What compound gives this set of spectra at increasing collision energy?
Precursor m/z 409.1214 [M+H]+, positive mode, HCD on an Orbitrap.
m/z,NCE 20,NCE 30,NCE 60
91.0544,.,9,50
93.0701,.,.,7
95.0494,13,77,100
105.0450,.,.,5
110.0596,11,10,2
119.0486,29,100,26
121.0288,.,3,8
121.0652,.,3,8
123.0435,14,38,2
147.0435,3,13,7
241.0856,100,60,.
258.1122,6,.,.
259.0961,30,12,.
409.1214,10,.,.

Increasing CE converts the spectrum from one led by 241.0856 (C15H13O3+) to one led by 95.0494 (C6H7O+).
Fragments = 241.0856 C15H13O3+; 147.0435 C9H7O2+; 123.0435 C7H7O2+; 119.0486 C8H7O+; 110.0596 C6H8NO+; 95.0494 C6H7O+; 91.0544 C7H7+
Formula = C22H20N2O4S
Smiles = c1ccc(NC(=S)NC(=O)c2ccccc2OCCOc2ccccc2)c(O)c1
